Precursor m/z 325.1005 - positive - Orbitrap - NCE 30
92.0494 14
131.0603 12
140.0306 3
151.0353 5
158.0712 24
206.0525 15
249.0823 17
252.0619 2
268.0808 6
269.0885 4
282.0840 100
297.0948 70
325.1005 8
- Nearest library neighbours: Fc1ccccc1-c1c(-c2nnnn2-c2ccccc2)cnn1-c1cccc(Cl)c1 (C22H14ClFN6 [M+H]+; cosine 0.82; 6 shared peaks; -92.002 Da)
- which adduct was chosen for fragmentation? [M+H]+
- Possible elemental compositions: C16H10F2N6 (-0.9 ppm), C16H18FO4P (+1.7 ppm), C13H19F3N2S2 (-2.9 ppm), C12H19Cl2FN4O (+3.8 ppm); 35 CHNOPSFCl formulas within 5 ppm
- Which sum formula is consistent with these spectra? C16H10F2N6
- Connectivity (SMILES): Fc1cc(F)cc(-c2[nH]ncc2-c2nnnn2-c2ccccc2)c1
